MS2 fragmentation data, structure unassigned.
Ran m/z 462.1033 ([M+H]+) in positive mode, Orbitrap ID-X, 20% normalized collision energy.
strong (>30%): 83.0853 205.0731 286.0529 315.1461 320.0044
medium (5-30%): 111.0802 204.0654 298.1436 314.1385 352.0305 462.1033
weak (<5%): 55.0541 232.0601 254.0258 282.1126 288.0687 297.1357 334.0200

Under [M+H]+, neutral M equals 462.1033 - 1.0073 = 461.0960 Da.
Within 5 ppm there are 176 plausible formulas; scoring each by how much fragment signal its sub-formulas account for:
C23H22ClFNO4P +0.3 ppm, 100%
C16H24N5O5PS2 +0.8 ppm, 100%
C13H20ClF3N7O4P +1.1 ppm, 98%
C22H23NO6S2 -1.4 ppm, 100%
Equal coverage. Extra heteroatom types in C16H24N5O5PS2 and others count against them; C22H23NO6S2 stands (-1.4 ppm, RDBE 12).
Main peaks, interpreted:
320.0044 C14H10NO4S2+, loss of C8H14O2
315.1461 C18H21NO4+, loss of C4H3O2S2
298.1436 C18H20NO3+, loss of C4H4O3S2
205.0731 C11H11NO3+, loss of C11H13O3S2
204.0654 C11H10NO3+, loss of C11H14O3S2
111.0802 C7H11O+, loss of C15H13NO5S2
83.0853 C6H11+, loss of C16H13NO6S2
Rough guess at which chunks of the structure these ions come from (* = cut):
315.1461 *N(C(=O)C1CCCCC1)c1ccc2oc(C)c(C(=O)OC)c2c1
205.0731 *N(*)c1ccc2oc(C)c(C(=O)OC)c2c1
204.0654 *N(*)c1ccc2oc(C)c(C(=O)OC)c2c1
111.0802 *C(=O)C1CCCCC1
The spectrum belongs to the C22H23NO6S2 compound COC(=O)c1c(C)oc2ccc(N(C(=O)C3CCCCC3)S(=O)(=O)c3cccs3)cc12.
